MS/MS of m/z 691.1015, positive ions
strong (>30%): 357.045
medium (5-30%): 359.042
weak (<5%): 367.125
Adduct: [2M+Na]+
So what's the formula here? C14H14N4O2S2
MS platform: Bruker timsTOF Pro 2
Which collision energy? 20 eV
CCS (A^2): 250.1
